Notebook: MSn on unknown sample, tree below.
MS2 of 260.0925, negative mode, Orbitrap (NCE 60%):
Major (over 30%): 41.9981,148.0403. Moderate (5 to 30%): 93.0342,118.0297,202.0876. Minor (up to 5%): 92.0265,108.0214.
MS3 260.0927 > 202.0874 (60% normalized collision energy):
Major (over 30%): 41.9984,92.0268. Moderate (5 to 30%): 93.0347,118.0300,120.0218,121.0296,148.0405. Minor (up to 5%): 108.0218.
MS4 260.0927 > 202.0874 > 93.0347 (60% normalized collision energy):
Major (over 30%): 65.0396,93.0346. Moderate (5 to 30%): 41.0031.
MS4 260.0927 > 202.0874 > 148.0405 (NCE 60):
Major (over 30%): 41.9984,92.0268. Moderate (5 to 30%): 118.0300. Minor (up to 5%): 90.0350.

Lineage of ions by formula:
C14H14NO4- -(C2H2O2)-> C12H12NO2- -(C6H7NO)-> C6H5O-
C14H14NO4- -(C2H2O2)-> C12H12NO2- -(C4H6)-> C8H6NO2-
{"adduct": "[M-H]-", "formula": "C14H15NO4", "smiles": "O=C(O)COc1ccc(C(=O)N2CC=CCC2)cc1"}
